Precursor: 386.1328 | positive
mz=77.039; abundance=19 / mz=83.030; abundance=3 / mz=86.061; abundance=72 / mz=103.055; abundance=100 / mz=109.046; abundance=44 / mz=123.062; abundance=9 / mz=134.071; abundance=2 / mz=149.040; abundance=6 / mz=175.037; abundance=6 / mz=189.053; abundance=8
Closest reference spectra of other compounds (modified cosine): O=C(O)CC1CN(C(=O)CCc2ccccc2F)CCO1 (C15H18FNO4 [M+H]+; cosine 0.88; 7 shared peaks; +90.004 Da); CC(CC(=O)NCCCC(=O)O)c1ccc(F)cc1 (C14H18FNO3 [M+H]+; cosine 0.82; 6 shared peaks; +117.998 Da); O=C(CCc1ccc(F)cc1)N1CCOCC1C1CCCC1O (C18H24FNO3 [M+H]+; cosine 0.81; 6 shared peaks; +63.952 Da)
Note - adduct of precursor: [M+H]+
Formula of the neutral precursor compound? C17H18F3N3O4
Major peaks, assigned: 189.053 C9H8F3O+; 175.037 C8H6F3O+; 86.061 C4H8NO+; 77.039 C6H5+
Marker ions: 77.039 = phenyl
Translate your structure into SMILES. FC(F)(F)Oc1ccccc1CCC(=O)N1CCOCC1c1nc(C)no1
Instrument: Bruker timsTOF Pro 2
Which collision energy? 60 eV
Collision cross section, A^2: 181.9
